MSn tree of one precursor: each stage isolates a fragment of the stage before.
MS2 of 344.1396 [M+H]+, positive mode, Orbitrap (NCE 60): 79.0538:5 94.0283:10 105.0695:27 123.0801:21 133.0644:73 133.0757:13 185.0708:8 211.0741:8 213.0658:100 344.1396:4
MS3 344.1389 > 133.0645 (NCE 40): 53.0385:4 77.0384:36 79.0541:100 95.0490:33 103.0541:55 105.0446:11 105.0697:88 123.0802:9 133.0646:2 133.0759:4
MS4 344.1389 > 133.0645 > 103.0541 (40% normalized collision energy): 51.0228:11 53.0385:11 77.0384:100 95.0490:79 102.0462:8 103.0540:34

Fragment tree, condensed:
C21H18N3O2+ -(C12H9N3O)-> C9H9O+ -(CH2O)-> C8H7+
{"formula": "C21H17N3O2", "name": "3,5-dimethyl-N-[4-([1,3]oxazolo[4,5-b]pyridin-2-yl)phenyl]benzamide", "smiles": "c12ncccc1oc(-c1ccc(NC(=O)c3cc(C)cc(C)c3)cc1)n2"}
